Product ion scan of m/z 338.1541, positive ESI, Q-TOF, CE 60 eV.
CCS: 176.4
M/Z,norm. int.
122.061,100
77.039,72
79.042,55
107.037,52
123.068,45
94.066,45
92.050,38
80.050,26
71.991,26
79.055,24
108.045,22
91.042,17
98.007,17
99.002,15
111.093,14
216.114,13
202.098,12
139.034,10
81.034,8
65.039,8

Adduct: [M+H]+
Formula: C16H23N3O3S
Smiles: COc1cccc(CS(=O)(=O)c2ncc(C(C)C)n2C(C)C)n1
